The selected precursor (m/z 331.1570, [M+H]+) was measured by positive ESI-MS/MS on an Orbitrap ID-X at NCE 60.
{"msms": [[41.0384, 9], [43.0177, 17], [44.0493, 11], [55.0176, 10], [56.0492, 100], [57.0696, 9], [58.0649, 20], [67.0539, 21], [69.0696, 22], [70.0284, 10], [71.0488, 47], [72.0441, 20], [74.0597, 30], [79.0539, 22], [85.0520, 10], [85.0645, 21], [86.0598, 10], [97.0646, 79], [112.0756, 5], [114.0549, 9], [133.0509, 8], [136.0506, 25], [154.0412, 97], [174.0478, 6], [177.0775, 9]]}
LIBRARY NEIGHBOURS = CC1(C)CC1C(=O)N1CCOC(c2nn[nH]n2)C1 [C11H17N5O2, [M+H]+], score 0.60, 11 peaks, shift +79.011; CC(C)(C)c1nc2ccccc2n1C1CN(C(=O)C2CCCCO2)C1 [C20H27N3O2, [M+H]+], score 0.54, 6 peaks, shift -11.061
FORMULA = C14H20F2N4O3
SMILES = Cn1ncc(NC(=O)N2CCOC(C3CCCO3)C2)c1C(F)F
